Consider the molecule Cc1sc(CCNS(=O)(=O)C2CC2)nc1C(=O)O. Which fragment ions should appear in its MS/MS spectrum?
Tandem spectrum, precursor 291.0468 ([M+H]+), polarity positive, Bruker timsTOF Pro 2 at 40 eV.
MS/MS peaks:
>30%: 105.001 [C3H5O2S+], 134.028 [C4H8NO2S+], 152.017 [C7H6NOS+], 180.049, 214.995 [C7H7N2O2S2+] | 5-30%: 70.996 [C3H3S+], 98.991, 111.014 [C5H5NS+], 112.023 [C5H6NS+], 124.023 [C6H6NS+], 138.002 [C6H4NOS+], 139.009 [C6H5NOS+], 140.017 [C6H6NOS+], 140.042 [C6H8N2S+], 152.054, 273.037 [C10H13N2O3S2+]
